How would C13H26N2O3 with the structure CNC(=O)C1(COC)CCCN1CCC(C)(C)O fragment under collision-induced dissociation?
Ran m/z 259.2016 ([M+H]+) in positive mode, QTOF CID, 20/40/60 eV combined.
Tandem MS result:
82.0654	25	C5H8N+
112.0761	10	C6H10NO+
114.0920	91	C6H12NO+
126.0920	35	C7H12NO+
153.1032	12	C8H13N2O+
173.1293	15	C8H17N2O2+
182.1547	10	C11H20NO+
185.1292	55	C9H17N2O2+
200.1654	100	C11H22NO2+
227.1759	11	C12H23N2O2+
259.2025	55	C13H27N2O3+
CCS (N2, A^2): 158.2
